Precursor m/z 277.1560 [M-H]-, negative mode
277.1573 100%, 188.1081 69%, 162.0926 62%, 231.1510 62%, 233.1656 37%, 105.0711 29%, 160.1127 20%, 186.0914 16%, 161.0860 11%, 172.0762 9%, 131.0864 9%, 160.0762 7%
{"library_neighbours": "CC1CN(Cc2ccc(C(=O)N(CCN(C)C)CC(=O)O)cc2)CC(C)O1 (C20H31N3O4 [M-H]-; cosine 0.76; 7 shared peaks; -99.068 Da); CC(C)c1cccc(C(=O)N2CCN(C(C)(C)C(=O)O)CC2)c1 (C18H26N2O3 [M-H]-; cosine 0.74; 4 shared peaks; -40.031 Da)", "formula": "C15H22N2O3", "neutral_losses": "CH2O2 (formic acid (or H2O + CO)) to 231.1510", "smiles": "Cc1ccc(C)c(C(=O)N(CCN(C)C)CC(=O)O)c1", "instrument": "Bruker timsTOF Pro 2", "collision_energy": "20 eV", "ccs": "173.3"}
